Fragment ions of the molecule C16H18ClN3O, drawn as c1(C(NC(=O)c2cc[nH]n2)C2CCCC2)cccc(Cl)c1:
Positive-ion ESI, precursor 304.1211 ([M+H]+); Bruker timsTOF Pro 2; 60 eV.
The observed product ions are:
strong [> 30 %]:
95.0247, 125.0158
medium [5–30 %]:
89.0392, 99.0004, 115.0548, 116.0625
weak [≤ 5 %]:
81.0707
CCS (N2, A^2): 174.5
